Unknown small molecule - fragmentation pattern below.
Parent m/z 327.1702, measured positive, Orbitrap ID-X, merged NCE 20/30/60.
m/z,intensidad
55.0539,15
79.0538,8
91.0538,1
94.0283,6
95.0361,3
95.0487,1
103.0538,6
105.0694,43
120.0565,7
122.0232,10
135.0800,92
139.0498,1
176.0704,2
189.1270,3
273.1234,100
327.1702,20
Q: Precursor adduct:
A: [M+H]+
Q: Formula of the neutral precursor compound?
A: C19H22N2O3
Q: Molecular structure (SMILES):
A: COc1ccccc1CCNC(=O)c1ccnc(OCC2CC2)c1
